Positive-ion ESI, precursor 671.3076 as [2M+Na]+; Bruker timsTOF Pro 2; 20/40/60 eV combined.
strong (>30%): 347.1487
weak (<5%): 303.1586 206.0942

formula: C18H20N4O2
smiles: CCCc1nn(Cc2nn(-c3ccccc3)c3c2CCC3)c(=O)o1
name: 3-({1-phenyl-1H,4H,5H,6H-cyclopenta[c]pyrazol-3-yl}methyl)-5-propyl-2,3-dihydro-1,3,4-oxadiazol-2-one
